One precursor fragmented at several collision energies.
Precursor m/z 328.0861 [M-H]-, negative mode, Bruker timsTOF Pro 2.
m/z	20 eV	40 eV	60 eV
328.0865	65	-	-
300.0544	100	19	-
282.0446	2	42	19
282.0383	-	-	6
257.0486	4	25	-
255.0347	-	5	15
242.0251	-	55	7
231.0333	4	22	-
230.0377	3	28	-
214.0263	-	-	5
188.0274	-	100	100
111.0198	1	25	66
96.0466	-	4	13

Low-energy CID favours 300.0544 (C15H11ClN3O2-), whereas high-energy CID favours 188.0274 (C11H7ClN-).
Fragments	300.0544 C15H11ClN3O2-; 282.0446 C15H9ClN3O-; 257.0486 C14H10ClN2O-; 255.0347 C14H8ClN2O-; 231.0333 C12H8ClN2O-; 188.0274 C11H7ClN-; 111.0198 C4H3N2O2-; 96.0466 C5H6NO-
Formula	C17H16ClN3O2
Smiles	NC(=O)C1(NC(=O)c2cncc(-c3ccc(Cl)cc3)c2)CCC1
Name	N-(1-carbamoylcyclobutyl)-5-(4-chlorophenyl)pyridine-3-carboxamide
